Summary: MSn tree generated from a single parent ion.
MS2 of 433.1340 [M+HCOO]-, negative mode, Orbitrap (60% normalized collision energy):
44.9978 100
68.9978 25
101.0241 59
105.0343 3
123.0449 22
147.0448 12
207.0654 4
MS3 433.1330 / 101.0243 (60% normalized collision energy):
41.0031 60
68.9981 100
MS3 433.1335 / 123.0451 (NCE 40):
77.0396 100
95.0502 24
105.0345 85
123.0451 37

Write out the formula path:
C18H25O12-, minus C14H20O9 gives C4H5O3-
C18H25O12-, minus C11H18O10 gives C7H7O2-
1. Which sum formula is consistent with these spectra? C17H24O10
2. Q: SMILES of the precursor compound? COC(=O)C1=COC(OC2OC(CO)C(O)C(O)C2O)C2C(CO)=CCC12
3. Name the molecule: Geniposide
4. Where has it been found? Gardenia jasminoides, Rehmannia glutinosa, Lippia alba, Eucommia ulmoides and 5 more
